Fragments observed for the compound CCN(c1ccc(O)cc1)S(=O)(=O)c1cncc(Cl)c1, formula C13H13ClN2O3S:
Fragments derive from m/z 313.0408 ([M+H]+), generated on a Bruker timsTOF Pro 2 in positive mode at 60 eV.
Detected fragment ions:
HIGH: m/z 113.0029
MID: m/z 78.0343	94.0418	108.0447
LOW: m/z 80.0498	91.0549	130.0054	136.0759
Ion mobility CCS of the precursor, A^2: 170.5
